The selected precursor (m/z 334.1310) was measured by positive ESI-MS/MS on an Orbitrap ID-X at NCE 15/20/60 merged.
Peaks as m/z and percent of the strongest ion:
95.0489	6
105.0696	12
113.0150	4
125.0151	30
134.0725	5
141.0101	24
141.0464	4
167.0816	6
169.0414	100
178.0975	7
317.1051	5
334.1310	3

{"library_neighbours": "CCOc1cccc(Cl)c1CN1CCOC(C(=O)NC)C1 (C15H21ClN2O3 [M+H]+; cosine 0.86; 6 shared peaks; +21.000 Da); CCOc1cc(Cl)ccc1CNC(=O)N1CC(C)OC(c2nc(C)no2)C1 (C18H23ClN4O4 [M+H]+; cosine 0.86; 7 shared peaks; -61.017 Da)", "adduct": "[M+H]+", "formula": "C17H20ClN3O2", "smiles": "CCOc1cc(Cl)ccc1CNC(=O)c1cc(C2CC2)n(C)n1"}
